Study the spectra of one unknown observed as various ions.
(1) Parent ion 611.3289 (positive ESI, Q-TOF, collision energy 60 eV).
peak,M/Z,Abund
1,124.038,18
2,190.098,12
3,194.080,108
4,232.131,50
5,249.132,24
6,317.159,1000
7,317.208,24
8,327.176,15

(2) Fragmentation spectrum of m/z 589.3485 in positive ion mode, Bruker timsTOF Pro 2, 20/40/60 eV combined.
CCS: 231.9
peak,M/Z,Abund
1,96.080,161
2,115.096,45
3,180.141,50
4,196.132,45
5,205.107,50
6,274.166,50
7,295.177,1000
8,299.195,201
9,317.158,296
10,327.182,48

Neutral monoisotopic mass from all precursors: 294.1698 from 611.3289 as [2M+Na]+; 294.1706 from 589.3485 as [2M+H]+.
1. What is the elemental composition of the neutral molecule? C14H22N4O3
2. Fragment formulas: from the [2M+Na]+ precursor, 317.159 C14H22N4NaO3+, 232.131 C12H19NNaO2+
3. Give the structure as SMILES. O=C(COCC1CC1)N1CCCC(O)(Cn2ccnn2)C1
